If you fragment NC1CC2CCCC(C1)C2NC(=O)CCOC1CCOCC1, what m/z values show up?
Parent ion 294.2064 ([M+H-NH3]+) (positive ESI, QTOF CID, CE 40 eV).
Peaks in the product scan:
strong (>30%): 102.0557 121.1018 192.1389 210.1489
medium (5-30%): 77.0400 79.0554 85.0664 90.0560 91.0547 93.0706 138.1278 222.1492
Ion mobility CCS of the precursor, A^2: 172.0
